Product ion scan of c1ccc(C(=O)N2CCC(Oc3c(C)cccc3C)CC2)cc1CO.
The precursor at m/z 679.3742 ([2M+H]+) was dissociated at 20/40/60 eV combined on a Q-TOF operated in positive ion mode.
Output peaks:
strong (>30%): 135.044 340.191
medium (5-30%): 218.118
weak (<5%): 89.039 134.061 146.061
